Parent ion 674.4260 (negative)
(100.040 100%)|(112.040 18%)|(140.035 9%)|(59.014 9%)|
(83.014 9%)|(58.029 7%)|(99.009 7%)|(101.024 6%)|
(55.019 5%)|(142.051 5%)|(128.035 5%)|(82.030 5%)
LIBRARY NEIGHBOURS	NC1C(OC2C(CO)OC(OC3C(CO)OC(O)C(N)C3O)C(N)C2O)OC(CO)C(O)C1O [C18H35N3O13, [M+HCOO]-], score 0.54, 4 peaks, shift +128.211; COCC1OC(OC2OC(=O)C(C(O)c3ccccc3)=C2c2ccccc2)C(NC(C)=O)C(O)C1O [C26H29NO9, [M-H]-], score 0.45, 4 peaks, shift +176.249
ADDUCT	[M-H]-
NEUTRAL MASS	675.4346
FORMULA	C38H61NO9
FRAGMENTS	140.035 C6H6NO3-, 112.040 C5H6NO2-, 100.040 C4H6NO2-, 83.014 C4H3O2-, 59.014 C2H3O2-
DIAGNOSTIC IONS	59.014 = acetate or sugar cross-ring ion
CLASS	Terpene glycosides
SMILES	CC(=O)NC1C(OC2CCC3(C)C(CCC4(C)C3CC=C3C5CC(C)(C)CCC5(C(=O)O)C(O)CC34C)C2(C)C)OC(CO)C(O)C1O
REPORTED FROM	Tetrapleura tetraptera
INSTRUMENT	Orbitrap ID-X
COLLISION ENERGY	60% (normalized)
